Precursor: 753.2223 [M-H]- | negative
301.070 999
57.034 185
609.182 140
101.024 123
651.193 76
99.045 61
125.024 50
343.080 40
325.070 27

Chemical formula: C34H42O19. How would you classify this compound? Phenylpropanoids and polyketides > Flavonoids > Flavonoid glycosides. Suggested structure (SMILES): COc1cc(C2CC(=O)c3c(O)cc(OC4OC(COC(=O)CC(C)(O)CC(=O)O)C(O)C(O)C4OC4OC(C)C(O)C(O)C4O)cc3O2)ccc1O. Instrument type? Orbitrap ID-X. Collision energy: NCE 30.
